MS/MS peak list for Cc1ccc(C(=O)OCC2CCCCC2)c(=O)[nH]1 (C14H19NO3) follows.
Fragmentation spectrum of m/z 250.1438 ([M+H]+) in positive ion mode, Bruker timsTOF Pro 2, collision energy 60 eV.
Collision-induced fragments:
'66.036','2' = C4H4N+
'78.032','2' = C5H4N+
'80.050','97' = C5H6N+
'81.035','3' = C5H5O+
'108.045','66' = C6H6NO+
'123.081','2' = C8H11O+
'136.039','100' = C7H6NO2+
Ion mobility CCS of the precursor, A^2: 161.7
